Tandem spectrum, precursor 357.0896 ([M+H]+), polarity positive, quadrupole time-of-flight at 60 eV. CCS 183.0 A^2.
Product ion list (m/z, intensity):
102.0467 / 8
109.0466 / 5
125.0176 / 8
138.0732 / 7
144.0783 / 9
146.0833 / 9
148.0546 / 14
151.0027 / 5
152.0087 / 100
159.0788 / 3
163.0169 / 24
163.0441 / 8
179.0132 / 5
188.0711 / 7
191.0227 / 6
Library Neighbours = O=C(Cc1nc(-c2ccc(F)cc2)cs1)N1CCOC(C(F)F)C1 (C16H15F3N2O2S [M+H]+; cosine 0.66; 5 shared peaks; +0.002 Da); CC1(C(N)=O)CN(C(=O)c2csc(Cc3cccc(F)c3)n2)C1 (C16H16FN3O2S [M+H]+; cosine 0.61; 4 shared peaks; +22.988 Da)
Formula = C13H16F4N2O3S
Precursor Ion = C13H17F4N2O3S+
Groups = amide, sulfonamide, benzene ring, trifluoromethyl, aryl fluoride
Smiles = CCCCN(CC(N)=O)S(=O)(=O)c1ccc(F)c(C(F)(F)F)c1
Name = 2-[N-butyl-4-fluoro-3-(trifluoromethyl)benzenesulfonamido]acetamide
